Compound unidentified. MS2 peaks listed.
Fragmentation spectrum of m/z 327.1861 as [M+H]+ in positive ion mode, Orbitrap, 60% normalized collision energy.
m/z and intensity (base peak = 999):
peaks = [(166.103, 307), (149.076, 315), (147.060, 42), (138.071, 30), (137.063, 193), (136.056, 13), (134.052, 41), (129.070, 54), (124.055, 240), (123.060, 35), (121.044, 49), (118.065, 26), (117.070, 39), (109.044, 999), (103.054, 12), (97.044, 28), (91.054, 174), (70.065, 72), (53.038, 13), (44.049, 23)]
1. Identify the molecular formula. C20H23FN2O
2. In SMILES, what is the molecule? O=C(NCCCc1ccccc1)NCC1(c2ccc(F)cc2)CC1
